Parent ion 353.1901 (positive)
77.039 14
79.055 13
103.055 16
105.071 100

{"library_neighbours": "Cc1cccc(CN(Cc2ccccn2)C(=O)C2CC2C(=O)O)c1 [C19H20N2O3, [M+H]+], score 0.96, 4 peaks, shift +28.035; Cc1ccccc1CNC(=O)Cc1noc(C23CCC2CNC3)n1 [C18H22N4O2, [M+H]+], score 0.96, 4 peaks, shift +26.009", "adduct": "[M+H]+", "neutral_mass": "352.1821", "formula": "C18H28N2O3S", "fragments": "105.071 C8H9+, 103.055 C8H7+, 77.039 C6H5+", "smiles": "Cc1ccccc1CN1CCC(NS(=O)(=O)CC2CCCO2)CC1", "instrument": "Bruker timsTOF Pro 2", "collision_energy": "60 eV", "ccs": "182.2"}
